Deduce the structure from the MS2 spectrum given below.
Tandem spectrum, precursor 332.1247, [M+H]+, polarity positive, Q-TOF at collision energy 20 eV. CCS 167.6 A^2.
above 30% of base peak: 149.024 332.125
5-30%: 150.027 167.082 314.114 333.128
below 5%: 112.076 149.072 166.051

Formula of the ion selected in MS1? C16H18N3O5+. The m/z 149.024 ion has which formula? C8H5O3+. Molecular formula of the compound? C16H17N3O5. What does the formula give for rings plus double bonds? 10. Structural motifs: amide, benzene ring, pyrazole. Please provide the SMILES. Cn1cc(OC2COCC2NC(=O)c2cccc3c2OCO3)cn1.
